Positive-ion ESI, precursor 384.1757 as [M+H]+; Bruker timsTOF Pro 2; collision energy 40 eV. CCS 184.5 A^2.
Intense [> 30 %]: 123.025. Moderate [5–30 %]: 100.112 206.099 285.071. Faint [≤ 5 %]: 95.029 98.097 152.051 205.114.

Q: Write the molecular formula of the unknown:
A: C18H26FN3O3S
Q: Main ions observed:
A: 206.099 C12H13FNO+, 123.025 C7H4FO+, 100.112 C6H14N+
Q: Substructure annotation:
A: amide; sulfonamide; benzene ring; piperidine; aryl fluoride
Q: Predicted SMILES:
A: CC1CCCCN1S(=O)(=O)NC1CCN(C(=O)c2ccccc2F)CC1
